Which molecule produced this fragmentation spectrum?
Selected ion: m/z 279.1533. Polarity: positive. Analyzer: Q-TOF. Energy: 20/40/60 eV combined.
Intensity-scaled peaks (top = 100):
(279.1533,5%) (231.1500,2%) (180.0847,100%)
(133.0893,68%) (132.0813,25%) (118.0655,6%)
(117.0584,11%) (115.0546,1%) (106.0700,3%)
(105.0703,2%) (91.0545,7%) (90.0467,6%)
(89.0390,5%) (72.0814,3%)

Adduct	[M+H]+
Formula	C15H22N2OS
Smiles	C1CCCN1C(=O)C(C)Nc1cccc(CSC)c1
